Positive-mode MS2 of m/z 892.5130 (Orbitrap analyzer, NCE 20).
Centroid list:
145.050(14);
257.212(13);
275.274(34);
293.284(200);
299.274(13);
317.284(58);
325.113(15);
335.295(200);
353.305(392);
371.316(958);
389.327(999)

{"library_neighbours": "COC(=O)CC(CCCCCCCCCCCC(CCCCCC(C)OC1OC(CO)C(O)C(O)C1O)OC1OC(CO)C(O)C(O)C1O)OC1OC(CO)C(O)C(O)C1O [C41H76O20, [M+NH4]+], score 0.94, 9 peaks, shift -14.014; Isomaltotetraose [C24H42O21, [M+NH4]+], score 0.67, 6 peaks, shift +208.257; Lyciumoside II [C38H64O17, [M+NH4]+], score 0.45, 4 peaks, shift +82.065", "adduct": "[M+NH4]+", "neutral_mass": "874.4773", "formula": "C40H74O20", "fragments": "389.327 C22H45O5+; 371.316 C22H43O4+", "class": "Lipids and lipid-like molecules > Fatty Acyls > Fatty acyl glycosides", "smiles": "CC(CCCCCC(CCCCCCCCCCCC(CC(=O)O)OC1OC(CO)C(O)C(O)C1O)OC1OC(CO)C(O)C(O)C1O)OC1OC(CO)C(O)C(O)C1O"}
